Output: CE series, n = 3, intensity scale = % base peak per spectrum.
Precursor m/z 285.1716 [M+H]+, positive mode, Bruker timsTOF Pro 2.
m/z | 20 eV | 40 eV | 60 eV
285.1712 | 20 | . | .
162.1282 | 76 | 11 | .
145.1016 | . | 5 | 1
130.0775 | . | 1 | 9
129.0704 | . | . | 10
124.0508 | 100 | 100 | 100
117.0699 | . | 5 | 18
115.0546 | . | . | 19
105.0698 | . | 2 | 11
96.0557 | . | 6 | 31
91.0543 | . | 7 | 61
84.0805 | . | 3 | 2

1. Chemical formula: C16H20N4O
2. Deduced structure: c1ccccc1C1CCN(C(=O)Nc2ccnn2C)CC1
